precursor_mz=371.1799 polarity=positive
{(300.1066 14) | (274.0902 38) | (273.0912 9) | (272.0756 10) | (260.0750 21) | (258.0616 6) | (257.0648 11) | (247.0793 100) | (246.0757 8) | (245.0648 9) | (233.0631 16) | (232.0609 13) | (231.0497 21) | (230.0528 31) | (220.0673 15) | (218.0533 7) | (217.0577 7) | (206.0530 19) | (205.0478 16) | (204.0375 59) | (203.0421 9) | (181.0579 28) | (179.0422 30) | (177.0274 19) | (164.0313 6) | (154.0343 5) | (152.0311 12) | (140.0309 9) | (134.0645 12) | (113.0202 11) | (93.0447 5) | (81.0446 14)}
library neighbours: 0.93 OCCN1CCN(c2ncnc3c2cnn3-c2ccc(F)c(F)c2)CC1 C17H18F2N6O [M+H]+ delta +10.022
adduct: [M+H]+
candidate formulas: C15H32Cl2N4S (+0.4 ppm), C18H24F6O (-1.4 ppm), C19H20F2N6 (+2.4 ppm); 75 CHNOPSFCl formulas within 10 ppm
formula: C19H20F2N6
smiles: C=C(C)CN1CCN(c2ncnc3c2cnn3-c2ccc(F)c(F)c2)CC1
name: 1-[1-(3,4-difluorophenyl)-1H-pyrazolo[3,4-d]pyrimidin-4-yl]-4-(2-methylprop-2-en-1-yl)piperazine
instrument: Bruker timsTOF Pro 2
collision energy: 60 eV
ccs: 193.3
